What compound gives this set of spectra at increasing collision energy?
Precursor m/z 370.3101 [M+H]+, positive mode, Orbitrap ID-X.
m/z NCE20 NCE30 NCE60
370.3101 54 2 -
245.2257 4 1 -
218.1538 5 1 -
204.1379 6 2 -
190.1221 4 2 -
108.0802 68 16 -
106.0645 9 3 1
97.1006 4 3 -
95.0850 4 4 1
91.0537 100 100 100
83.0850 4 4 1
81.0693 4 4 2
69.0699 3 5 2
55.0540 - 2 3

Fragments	108.0802 C7H10N+; 91.0537 C7H7+
Formula	C25H39NO
Smiles	CCCCCC=CCC=CCCCCCCCC(=O)NCc1ccccc1
Name	N-Benzyl Linoleamide
Main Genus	Lepidium
